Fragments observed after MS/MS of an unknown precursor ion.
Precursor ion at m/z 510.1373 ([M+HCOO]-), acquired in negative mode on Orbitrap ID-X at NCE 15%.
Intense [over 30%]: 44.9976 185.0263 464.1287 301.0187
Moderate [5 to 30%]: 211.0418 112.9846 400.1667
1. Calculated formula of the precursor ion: C22H28N3O7S2-
2. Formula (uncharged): C21H27N3O5S2
3. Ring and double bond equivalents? 10
4. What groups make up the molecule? sulfone; tertiary amine; benzene ring; pyridine; piperazine
5. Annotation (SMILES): O=S(=O)(c1ccc(OCC)cc1)C1CS(=O)(=O)CC1N1CCN(c2ccccn2)CC1
